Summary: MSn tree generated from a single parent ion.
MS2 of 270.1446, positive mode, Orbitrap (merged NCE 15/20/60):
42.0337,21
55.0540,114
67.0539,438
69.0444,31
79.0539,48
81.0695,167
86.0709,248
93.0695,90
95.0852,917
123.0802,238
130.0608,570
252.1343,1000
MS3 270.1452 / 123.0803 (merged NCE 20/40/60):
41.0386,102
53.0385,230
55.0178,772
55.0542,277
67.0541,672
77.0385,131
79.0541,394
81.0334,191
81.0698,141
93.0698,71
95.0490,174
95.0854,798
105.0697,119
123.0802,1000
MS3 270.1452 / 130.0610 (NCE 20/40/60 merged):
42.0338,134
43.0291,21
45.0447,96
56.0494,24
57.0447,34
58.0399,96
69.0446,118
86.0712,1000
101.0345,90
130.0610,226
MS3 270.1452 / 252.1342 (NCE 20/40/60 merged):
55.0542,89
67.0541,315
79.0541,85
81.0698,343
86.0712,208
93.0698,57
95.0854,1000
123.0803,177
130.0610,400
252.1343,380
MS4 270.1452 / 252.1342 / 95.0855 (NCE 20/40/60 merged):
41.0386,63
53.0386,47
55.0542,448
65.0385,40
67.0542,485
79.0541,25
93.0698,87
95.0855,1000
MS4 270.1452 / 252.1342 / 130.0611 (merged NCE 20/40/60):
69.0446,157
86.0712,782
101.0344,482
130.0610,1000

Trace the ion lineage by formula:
C12H20N3O4+, minus C4H9N3O3 gives C8H11O+
C12H20N3O4+, minus C8H12O2 gives C4H8N3O2+
C12H20N3O4+, minus H2O gives C12H18N3O3+, minus C5H7N3O3 gives C7H11+
C12H20N3O4+, minus H2O gives C12H18N3O3+, minus C8H10O gives C4H8N3O2+
- Which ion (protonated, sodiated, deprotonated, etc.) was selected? [M+H]+
- What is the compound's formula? C12H19N3O4
- Output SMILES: O=C(CC1(O)CCCCC1)NCCc1nc(=O)o[nH]1
